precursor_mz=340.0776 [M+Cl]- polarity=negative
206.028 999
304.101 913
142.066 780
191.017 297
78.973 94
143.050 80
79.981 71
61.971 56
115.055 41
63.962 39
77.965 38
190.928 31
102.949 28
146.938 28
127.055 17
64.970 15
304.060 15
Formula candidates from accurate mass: C14H21F2NS2 (-0.5 ppm), C16H19NO3S (-1.2 ppm), C11H19F4NO2S (+3.1 ppm); 20 CHNOPSFCl formulas within 5 ppm
Which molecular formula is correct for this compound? C16H19NO3S
Identify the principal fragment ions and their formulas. 304.101 C16H18NO3S-; 206.028 C10H8NO2S-; 191.017 C10H7O2S-
Name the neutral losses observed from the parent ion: ClH (hydrogen chloride) to 304.101
Translate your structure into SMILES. O=S(=O)(NCC1(O)CCCC1)c1ccc2ccccc2c1
MS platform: Orbitrap ID-X, MSn scans merged into one pseudo-MS2
Collision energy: merged NCE 15/20/40/60
